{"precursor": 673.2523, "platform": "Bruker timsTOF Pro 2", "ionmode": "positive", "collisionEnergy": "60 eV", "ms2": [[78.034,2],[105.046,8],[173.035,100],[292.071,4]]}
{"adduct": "[2M+H]+", "formula": "C18H16N4O3", "smiles": "CN(C)C(=O)c1cccc(NC(=O)c2cnc3ccccn3c2=O)c1", "name": "N-[3-(dimethylcarbamoyl)phenyl]-4-oxo-4H-pyrido[1,2-a]pyrimidine-3-carboxamide"}
